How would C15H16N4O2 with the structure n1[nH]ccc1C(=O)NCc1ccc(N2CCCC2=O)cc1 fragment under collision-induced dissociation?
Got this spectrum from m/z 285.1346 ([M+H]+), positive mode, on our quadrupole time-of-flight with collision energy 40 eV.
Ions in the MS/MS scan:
High, above 30% of base peak | 174.0919
Mid, 5-30% | 106.0656, 162.0921, 131.0860
Low, below 5% | 146.0962, 95.0241, 119.0731, 118.0663, 145.0884
CCS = 235.4
